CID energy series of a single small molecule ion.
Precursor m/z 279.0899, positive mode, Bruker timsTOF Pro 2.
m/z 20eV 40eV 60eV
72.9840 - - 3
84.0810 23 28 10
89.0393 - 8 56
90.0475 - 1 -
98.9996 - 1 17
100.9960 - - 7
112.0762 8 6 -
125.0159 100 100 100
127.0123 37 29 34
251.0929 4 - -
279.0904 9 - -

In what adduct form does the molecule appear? [M+H-NH3]+. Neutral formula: C14H18ClN3O2. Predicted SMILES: NC(=O)N1CCCC(C(=O)NCc2ccccc2Cl)C1.
